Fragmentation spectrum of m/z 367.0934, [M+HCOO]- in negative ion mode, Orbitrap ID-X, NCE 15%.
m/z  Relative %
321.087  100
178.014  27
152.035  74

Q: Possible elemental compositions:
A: C18H14N2O4 (-0.5 ppm), C12H19ClF4O3 (-2.1 ppm), C7H17ClF2N6O4 (-4.9 ppm), C14H21F2O2PS (-5.0 ppm); 36 CHNOPSFCl formulas within 5 ppm
Q: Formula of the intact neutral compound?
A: C18H14N2O4
Q: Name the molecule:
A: FzM1.8
Q: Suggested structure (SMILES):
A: O=C(Nc1cc(O)cc(C(=O)O)c1)Nc1ccc2ccccc2c1
